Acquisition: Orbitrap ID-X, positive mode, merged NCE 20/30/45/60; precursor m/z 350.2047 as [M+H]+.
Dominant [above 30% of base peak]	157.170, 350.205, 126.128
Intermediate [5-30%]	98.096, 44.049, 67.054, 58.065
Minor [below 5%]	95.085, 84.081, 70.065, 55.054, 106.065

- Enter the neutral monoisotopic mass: 349.1977
- Precursor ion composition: C16H27F3N3O2+
- What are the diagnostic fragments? 84.081 = tetrahydropyridinium (piperidine type)
- Identify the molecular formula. C16H26F3N3O2
- Ring/double-bond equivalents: 4
- Structure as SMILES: CN(CCC1CCCCN1C)C(=O)C1CCC(C(F)(F)F)NC1=O
